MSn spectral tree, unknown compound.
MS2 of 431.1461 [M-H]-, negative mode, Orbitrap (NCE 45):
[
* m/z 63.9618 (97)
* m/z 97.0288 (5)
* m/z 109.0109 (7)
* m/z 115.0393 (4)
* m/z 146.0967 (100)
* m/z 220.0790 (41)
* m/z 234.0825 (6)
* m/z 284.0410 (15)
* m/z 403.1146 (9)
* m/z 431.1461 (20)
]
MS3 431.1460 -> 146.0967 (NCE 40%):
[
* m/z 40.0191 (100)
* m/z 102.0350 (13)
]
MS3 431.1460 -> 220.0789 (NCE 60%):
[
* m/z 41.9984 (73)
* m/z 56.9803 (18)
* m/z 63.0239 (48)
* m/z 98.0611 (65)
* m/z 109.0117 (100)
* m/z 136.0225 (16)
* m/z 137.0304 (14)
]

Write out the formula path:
C22H27N2O3S2- -(C12H15NO3S2)-> C10H12N-
C22H27N2O3S2- -(C10H13NO2S)-> C12H14NOS-
1. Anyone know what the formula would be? C22H28N2O3S2
2. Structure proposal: CCc1ccc(C(C)NS(=O)(=O)c2cc3c(s2)CCN(C(=O)C2CCC2)C3)cc1
3. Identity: 5-CYCLOBUTANECARBONYL-N-[1-(4-ETHYLPHENYL)ETHYL]-4H,5H,6H,7H-THIENO[3,2-C]PYRIDINE-2-SULFONAMIDE
